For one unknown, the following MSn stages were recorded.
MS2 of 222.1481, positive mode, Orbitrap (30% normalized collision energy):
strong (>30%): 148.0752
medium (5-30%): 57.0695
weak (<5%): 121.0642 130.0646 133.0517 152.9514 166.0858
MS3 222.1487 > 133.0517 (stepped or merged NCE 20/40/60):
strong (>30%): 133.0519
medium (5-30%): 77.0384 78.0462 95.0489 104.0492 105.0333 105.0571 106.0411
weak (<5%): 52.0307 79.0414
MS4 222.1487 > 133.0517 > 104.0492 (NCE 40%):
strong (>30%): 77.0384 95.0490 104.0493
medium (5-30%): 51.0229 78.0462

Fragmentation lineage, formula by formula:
C13H20NO2+ -(C5H13O)-> C8H7NO+ -(CHO)-> C7H6N+
Question: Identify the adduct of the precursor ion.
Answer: [M+H-H2O]+
Question: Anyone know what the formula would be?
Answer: C13H21NO3
Question: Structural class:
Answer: Benzene and substituted derivatives / Benzyl alcohols
Question: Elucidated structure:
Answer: c1c(C(O)CNC(C)(C)C)ccc(O)c1CO
Question: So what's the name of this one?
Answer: Salbutamol
